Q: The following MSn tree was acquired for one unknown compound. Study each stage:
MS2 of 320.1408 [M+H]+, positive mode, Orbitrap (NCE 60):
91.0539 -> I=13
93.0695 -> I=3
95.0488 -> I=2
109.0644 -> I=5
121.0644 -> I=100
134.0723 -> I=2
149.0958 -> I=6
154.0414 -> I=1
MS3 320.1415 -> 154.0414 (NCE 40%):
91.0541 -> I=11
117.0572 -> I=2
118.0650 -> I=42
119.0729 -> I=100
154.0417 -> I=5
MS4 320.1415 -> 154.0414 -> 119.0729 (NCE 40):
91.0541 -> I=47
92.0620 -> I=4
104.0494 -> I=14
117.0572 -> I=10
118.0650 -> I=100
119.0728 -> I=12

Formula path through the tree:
C18H23ClNO2+ -(C10H14O2)-> C8H9ClN+ -(Cl)-> C8H9N+
What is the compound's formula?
C18H22ClNO2
Tentative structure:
CCC(NCC(O)c1ccc(Cl)cc1)c1ccc(OC)cc1
